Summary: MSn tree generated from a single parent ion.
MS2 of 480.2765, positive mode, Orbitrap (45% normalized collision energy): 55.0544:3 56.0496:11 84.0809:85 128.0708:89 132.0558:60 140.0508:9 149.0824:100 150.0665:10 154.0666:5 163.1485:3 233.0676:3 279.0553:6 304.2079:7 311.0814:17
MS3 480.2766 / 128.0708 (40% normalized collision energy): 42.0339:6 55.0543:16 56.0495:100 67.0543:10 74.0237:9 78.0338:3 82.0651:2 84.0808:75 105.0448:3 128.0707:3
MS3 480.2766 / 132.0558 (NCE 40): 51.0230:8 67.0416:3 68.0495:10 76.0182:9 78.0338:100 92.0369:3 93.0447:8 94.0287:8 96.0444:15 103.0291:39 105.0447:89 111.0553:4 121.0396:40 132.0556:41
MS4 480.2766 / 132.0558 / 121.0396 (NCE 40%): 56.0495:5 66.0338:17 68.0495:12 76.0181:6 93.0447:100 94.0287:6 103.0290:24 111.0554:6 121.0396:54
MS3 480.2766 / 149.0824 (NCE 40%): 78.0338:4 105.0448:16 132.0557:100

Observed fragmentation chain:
C27H35FN5O2+, minus C20H29FN2O2 gives C7H6N3+
C27H35FN5O2+, minus C20H26FNO2 gives C7H9N4+
1. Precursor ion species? [M+H]+
2. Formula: C27H34FN5O2
3. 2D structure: CN1C(=O)C(F)=CC2(C)C3CCC4(C)C(C(=O)NCc5nc6ncccc6[nH]5)CCC4C3CCC12
